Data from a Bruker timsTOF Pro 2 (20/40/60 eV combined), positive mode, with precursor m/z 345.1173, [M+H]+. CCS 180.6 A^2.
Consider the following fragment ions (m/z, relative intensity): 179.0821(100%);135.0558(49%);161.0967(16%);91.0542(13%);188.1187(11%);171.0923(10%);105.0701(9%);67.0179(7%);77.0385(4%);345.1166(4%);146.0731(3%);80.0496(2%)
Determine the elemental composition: C14H15F3N4O3. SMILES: CC1Cc2c(C(=O)NCc3cc(C(F)(F)F)no3)n[nH]c2C(C)O1.
